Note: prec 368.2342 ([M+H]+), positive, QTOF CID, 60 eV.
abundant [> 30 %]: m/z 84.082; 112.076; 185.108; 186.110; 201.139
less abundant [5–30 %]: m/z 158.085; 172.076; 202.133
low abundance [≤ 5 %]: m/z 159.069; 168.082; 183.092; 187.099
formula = C22H29N3O2
name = N-[2-methyl-3-(propan-2-yl)quinolin-4-yl]-1-propanoylpiperidine-3-carboxamide
smiles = CCC(=O)N1CCCC(C(=O)Nc2c(C(C)C)c(C)nc3ccccc23)C1
